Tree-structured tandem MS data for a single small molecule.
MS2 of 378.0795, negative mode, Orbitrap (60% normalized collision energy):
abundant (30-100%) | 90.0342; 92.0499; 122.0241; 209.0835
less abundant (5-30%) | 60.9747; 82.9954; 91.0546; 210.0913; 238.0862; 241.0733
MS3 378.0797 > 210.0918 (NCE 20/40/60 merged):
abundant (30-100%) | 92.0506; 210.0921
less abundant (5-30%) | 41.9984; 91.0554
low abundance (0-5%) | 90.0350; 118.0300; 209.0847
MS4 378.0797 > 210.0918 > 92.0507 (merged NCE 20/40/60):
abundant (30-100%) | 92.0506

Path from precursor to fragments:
C21H16NO4S- -(C7H4O3S)-> C14H12NO- -(C8H6O)-> C6H6N-
- How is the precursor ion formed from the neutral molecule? [M-H]-
- MolecularFormula: C21H17NO4S
- Give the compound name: 2-oxo-2-(2-thienyl)ethyl 3-[(4-methylbenzoyl)amino]benzoate
- Predicted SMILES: Cc1ccc(C(=O)Nc2cccc(C(=O)OCC(=O)c3cccs3)c2)cc1
